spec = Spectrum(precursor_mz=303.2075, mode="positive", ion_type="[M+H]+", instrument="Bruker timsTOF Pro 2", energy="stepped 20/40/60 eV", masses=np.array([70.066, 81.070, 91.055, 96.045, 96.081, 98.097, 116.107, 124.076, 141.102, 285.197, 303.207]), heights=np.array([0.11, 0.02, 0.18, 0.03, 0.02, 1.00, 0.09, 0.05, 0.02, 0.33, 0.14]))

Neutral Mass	302.1994
Neutral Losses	H2O (water) to 285.197
Formula	C18H26N2O2
Groups	alcohol, urea, benzene ring, piperidine
Smiles	C1CCC1(CNC(=O)N1CCCC(C)(O)C1)c1ccccc1
